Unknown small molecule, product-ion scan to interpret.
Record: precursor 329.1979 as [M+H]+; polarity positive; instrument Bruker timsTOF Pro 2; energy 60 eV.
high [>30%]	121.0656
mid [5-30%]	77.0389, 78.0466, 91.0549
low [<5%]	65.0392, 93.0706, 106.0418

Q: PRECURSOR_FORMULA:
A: C18H25N4O2+
Q: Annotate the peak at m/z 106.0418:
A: C5H4N3+
Q: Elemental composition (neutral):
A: C18H24N4O2
Q: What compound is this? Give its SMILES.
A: c1cc(Cn2ccc(NC(=O)N3CCCC3(C)C)n2)ccc1OC
